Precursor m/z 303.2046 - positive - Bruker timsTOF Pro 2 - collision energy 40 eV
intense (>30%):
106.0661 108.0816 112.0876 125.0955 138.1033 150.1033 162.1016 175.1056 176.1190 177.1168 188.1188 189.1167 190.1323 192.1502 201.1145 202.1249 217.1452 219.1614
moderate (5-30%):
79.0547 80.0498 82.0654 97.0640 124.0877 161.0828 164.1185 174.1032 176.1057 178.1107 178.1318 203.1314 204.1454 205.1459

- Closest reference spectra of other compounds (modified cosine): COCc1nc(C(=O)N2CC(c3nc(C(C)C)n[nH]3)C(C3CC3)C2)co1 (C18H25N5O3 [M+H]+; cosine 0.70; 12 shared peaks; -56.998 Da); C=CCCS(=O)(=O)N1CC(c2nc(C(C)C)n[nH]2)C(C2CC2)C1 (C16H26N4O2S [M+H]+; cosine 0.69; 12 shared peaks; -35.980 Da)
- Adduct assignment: [M+H]+
- Molecular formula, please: C14H22N8
- Peak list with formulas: 192.1502 C11H18N3+; 176.1190 C10H14N3+; 162.1016 C9H12N3+; 150.1033 C8H12N3+; 138.1033 C7H12N3+; 125.0955 C6H11N3+; 112.0876 C5H10N3+; 108.0816 C7H10N+
- Translate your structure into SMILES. CC(C)c1n[nH]c(C2CN(c3nnnn3C)CC2C2CC2)n1
